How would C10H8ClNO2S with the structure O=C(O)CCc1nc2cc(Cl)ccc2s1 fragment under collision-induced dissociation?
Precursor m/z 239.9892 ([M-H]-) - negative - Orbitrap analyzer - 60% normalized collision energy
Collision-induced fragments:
**dominant [30-100%]** 57.9752 131.9910 167.9677
**intermediate [5-30%]** 56.9800 81.9753
**minor [0-5%]** 74.0032 80.9799
